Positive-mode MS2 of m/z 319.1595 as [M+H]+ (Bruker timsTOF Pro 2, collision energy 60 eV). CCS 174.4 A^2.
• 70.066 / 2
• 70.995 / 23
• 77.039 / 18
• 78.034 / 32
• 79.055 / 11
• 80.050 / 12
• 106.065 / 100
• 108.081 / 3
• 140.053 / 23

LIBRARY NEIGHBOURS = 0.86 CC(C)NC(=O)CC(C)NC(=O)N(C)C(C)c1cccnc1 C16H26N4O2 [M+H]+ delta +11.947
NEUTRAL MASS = 318.1514
CANDIDATE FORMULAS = C16H22N4OS (+2.5 ppm), C8H18F4N8O (-5.5 ppm), C11H22F4N4S (+6.6 ppm), C20H24ClF (-8.9 ppm); 33 CHNOPSFCl formulas within 10 ppm
FORMULA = C16H22N4OS
SMILES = CC(C)c1nc(CNC(=O)N(C)C(C)c2cccnc2)cs1
